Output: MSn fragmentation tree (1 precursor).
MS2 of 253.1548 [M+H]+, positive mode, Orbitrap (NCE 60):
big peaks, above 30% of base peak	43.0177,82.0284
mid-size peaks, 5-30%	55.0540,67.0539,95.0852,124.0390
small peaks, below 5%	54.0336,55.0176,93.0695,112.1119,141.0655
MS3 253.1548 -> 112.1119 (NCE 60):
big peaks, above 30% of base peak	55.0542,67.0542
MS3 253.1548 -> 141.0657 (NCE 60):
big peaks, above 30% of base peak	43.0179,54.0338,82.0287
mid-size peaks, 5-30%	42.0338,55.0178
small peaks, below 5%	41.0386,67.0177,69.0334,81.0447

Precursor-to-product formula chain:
C13H21N2O3+ -(C6H7NO3)-> C7H14N+
C13H21N2O3+ -(C7H12O)-> C6H9N2O2+
1. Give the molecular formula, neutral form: C13H20N2O3
2. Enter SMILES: Cc1noc(C)c1C(=O)NCC1(CO)CCCC1
